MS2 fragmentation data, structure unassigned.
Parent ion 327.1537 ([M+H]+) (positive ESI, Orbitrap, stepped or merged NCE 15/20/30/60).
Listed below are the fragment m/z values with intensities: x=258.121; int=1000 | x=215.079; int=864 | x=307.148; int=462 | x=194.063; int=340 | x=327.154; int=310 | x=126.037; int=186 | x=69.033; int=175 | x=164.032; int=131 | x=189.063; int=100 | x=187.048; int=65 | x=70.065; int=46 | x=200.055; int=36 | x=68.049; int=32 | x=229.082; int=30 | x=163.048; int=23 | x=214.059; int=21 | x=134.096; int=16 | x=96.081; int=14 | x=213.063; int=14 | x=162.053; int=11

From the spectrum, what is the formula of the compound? C14H17F3N6. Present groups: tertiary amine; pyridine; piperazine; trifluoromethyl. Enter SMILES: FC(F)(F)c1ccc(N2CCN(CCn3ccnn3)CC2)nc1.
